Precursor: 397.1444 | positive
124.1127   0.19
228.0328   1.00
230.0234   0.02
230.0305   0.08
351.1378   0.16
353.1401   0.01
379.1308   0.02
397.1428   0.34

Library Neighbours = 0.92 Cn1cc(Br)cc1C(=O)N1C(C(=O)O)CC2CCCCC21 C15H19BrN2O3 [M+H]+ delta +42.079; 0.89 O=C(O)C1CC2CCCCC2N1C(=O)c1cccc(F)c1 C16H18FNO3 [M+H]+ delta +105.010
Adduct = [M+H]+
Candidate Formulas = C11H22ClFN10OS (0.0 ppm), C18H24N2O6S (+4.1 ppm), C11H19ClF2N10O2 (+5.6 ppm); 160 CHNOPSFCl formulas within 10 ppm
Formula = C18H24N2O6S
Groups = carboxylic acid; amide; methoxy; sulfonamide; benzene ring; pyrrolidine
Name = 1-[4-methoxy-3-(methylsulfamoyl)benzoyl]-octahydro-1H-indole-2-carboxylic acid
Smiles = c1cc(OC)c(S(=O)(=O)NC)cc1C(=O)N1C(C(=O)O)CC2CCCCC21
Instrument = Bruker timsTOF Pro 2
Collision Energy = 20 eV
Ccs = 193.1
